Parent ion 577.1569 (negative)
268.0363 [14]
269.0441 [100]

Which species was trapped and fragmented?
[M-H]-
Calc. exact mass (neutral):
578.1636
Q: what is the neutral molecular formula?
C27H30O14
Proposed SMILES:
CC1OC(Oc2ccc(-c3cc(=O)c4c(O)cc(OC5OC(CO)C(O)C(O)C5O)cc4o3)cc2)C(O)C(O)C1O
Which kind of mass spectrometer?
Orbitrap ID-X
Collision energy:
NCE 45%
